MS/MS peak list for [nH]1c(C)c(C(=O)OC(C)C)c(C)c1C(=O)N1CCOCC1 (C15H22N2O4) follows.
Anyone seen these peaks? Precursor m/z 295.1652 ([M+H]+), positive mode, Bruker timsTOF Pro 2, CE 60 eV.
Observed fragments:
MAJOR, 30-100%: m/z 166.050 [C8H8NO3+]	148.040 [C8H6NO2+]	120.045 [C7H6NO+]	92.050 [C6H6N+]
MODERATE, 5-30%: m/z 138.055 [C7H8NO2+]	136.040 [C7H6NO2+]	122.061 [C7H8NO+]	94.066 [C6H8N+]	88.076 [C4H10NO+]	82.065 [C5H8N+]	79.018 [C5H3O+]	77.039 [C6H5+]	70.029 [C3H4NO+]	67.055	65.039
MINOR, 0-5%: m/z 67.042 [C4H5N+]
Ion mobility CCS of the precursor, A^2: 174.4
